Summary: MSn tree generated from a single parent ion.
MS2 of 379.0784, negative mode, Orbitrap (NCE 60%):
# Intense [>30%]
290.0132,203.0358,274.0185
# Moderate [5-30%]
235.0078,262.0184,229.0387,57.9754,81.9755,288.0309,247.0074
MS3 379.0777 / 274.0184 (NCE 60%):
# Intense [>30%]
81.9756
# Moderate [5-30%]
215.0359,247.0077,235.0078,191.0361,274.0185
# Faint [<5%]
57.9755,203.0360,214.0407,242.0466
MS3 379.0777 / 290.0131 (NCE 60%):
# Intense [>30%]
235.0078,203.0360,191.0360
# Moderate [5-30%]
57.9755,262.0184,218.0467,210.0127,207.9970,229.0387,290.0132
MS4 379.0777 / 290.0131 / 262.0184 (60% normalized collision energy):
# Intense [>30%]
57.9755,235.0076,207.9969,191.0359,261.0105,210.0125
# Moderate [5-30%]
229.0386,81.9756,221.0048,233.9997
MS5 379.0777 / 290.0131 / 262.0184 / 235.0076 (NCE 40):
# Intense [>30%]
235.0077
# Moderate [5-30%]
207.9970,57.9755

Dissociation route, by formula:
C18H12FN6OS-, minus C4H8FNO gives C14H4N5S-
Give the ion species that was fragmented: [M-H]-. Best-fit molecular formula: C18H13FN6OS. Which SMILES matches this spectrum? N#Cc1ccc(-c2c(-c3ncn[nH]3)sc(N3CCOCC3)c2C#N)c(F)c1.
